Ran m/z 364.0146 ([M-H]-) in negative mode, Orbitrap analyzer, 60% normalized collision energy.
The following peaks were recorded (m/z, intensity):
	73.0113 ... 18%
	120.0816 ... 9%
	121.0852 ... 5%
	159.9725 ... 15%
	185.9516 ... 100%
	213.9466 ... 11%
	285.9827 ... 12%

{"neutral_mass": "365.0222", "precursor_ion": "C17H12Cl2NO4-", "fragments": "285.9827 C15H6Cl2NO-, 185.9516 C7H2Cl2NO-, 159.9725 C6H4Cl2N-", "formula": "C17H13Cl2NO4", "rdbe": "11", "class": "Organooxygen compounds / Carbonyl compounds", "groups": "lactam, ketone, alcohol, methoxy, benzene ring, aryl chloride", "name": "YK-4-279", "smiles": "COc1ccc(C(=O)CC2(O)C(=O)Nc3c(Cl)ccc(Cl)c32)cc1"}
